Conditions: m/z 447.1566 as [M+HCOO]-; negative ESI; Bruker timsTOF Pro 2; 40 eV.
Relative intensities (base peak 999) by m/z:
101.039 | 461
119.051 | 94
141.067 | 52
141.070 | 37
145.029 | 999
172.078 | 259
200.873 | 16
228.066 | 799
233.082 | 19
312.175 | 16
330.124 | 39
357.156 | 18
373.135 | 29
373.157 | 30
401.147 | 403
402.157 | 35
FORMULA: C24H22N2O4
NAME: N-cyclopropyl-N-{[4-(cyclopropylcarbamoyl)phenyl]methyl}-1-oxo-1H-isochromene-3-carboxamide
SMILES: O=C(NC1CC1)c1ccc(CN(C(=O)c2cc3ccccc3c(=O)o2)C2CC2)cc1
